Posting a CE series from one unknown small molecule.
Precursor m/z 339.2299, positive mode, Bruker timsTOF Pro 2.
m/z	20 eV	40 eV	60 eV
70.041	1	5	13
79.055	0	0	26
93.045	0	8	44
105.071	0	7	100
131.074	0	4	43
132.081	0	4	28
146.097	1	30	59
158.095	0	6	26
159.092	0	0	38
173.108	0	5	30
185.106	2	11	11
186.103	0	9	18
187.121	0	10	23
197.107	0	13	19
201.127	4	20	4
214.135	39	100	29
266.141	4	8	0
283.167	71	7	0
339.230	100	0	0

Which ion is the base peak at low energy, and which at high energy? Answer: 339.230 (C19H27N6+) and 105.071 (C8H9+), respectively.
1. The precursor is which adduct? [M+H]+
2. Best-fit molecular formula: C19H26N6
3. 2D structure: Cc1ccc(C)c(-n2ncc(NCc3ncnn3C(C)(C)C)c2C)c1
4. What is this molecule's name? N-[(1-tert-butyl-1H-1,2,4-triazol-5-yl)methyl]-1-(2,5-dimethylphenyl)-5-methyl-1H-pyrazol-4-amine
